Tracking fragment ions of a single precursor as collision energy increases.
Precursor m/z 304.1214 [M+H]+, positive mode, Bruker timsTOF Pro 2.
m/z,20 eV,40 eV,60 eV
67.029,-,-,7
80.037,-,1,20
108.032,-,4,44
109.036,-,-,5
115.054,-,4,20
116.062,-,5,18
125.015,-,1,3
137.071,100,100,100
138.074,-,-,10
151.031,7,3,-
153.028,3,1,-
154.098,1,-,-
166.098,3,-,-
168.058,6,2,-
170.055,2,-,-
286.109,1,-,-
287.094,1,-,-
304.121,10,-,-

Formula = C16H18ClN3O
Smiles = CCCc1cc(C(=O)NC2CC2c2ccc(Cl)cc2)[nH]n1
